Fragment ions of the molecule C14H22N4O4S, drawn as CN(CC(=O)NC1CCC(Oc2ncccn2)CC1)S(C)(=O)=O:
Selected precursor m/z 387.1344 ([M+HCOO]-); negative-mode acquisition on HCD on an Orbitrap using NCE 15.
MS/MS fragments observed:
**HIGH** 44.9976, 95.0244 [C4H3N2O-], 341.1287 [C14H21N4O4S-]
**LOW** 78.9853 [CH3O2S-]
